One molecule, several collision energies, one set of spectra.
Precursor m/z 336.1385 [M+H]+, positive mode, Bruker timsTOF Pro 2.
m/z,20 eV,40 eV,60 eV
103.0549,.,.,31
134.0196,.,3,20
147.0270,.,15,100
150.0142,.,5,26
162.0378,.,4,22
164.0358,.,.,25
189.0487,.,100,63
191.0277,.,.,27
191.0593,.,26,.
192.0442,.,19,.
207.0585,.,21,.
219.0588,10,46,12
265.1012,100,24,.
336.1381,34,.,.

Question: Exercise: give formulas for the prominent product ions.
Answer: 265.1012 C13H17N2O2S+; 219.0588 C11H11N2OS+; 207.0585 C10H11N2OS+; 189.0487 C10H9N2S+; 162.0378 C9H8NS+; 150.0142 C6H4N3S+; 103.0549 C8H7+
Question: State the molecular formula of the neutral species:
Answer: C16H21N3O3S
Question: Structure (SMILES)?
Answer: CCNC(=O)Nc1nc(-c2ccc(OC)c(COCC)c2)cs1
Question: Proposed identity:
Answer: 1-{4-[3-(ethoxymethyl)-4-methoxyphenyl]-1,3-thiazol-2-yl}-3-ethylurea
